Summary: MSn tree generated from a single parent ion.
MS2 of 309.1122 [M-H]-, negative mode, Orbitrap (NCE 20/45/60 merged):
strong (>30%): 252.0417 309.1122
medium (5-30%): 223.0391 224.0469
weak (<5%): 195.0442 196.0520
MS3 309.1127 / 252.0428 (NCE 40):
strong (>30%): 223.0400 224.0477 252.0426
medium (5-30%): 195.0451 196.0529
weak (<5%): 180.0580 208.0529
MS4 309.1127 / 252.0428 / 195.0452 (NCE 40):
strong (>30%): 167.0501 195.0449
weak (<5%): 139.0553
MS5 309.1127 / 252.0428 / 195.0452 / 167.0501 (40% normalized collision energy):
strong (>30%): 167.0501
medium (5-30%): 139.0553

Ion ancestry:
C19H17O4-, minus C4H9 gives C15H8O4-
1. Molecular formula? C19H18O4
2. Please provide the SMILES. c1(=O)oc2cc(O)ccc2cc1-c1ccc(OCCCC)cc1
3. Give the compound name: 3-(4-butoxyphenyl)-7-hydroxychromen-2-one
